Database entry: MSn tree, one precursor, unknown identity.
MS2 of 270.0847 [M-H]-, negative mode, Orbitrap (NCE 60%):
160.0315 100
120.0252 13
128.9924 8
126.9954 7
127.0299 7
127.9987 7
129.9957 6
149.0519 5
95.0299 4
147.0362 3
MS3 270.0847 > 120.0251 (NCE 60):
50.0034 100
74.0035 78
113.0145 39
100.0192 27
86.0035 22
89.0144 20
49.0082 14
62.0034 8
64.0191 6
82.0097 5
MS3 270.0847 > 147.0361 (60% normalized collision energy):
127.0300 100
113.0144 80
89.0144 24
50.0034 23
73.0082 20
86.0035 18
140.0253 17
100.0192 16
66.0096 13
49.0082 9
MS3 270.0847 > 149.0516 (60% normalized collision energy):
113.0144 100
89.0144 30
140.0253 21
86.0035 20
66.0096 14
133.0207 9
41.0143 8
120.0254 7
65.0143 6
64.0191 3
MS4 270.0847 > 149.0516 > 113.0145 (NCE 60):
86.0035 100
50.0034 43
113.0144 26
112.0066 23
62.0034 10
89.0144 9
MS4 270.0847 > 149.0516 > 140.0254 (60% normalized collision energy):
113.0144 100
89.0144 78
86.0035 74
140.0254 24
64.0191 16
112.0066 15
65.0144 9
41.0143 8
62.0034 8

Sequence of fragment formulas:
C15H10F2N3- -(C7H6FN)-> C8H4FN2-
C15H10F2N3- -(C7H4FN)-> C8H6FN2- -(CH5F)-> C7HN2-
Formula: C15H11F2N3
Smiles: Fc1ccc(CNc2ncnc3ccc(F)cc23)cc1
Name: Spautin-1
